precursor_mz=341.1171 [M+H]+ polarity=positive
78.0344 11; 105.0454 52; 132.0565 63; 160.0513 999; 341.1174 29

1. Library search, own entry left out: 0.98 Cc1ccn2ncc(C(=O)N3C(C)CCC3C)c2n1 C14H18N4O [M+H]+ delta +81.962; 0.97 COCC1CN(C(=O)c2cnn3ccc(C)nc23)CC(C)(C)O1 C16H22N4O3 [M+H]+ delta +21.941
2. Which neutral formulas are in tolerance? C12H21FN2O6S (-1.8 ppm), C18H17ClN4O (+2.2 ppm), C13H25O6PS (-3.3 ppm), C19H12N6O (+7.5 ppm), C12H21F5O3S (-9.8 ppm); 83 CHNOPSFCl formulas within 10 ppm
3. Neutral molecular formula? C18H17ClN4O
4. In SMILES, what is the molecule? Cc1ccn2ncc(C(=O)NC3CC(c4cccc(Cl)c4)C3)c2n1
5. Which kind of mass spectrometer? Bruker timsTOF Pro 2
6. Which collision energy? 20/40/60 eV combined
7. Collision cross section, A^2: 189.0
